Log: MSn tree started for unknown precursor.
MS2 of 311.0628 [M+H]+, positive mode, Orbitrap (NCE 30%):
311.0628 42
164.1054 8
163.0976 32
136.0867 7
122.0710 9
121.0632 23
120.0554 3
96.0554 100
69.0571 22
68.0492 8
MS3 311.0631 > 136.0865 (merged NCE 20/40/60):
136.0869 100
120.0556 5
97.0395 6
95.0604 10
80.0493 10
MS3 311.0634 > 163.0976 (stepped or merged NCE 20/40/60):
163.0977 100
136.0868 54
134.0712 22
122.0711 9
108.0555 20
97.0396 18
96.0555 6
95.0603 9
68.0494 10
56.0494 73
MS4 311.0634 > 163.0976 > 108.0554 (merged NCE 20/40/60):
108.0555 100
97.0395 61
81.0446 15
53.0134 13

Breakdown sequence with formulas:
C12H15N4O2S2+ -(C5H5NO2S2)-> C7H10N3+
C12H15N4O2S2+ -(C4H4O2S2)-> C8H11N4+ -(C3H5N)-> C5H6N3+
{"formula": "C12H14N4O2S2", "smiles": "O=S(=O)(c1cccs1)N1CCN(c2ncccn2)CC1"}
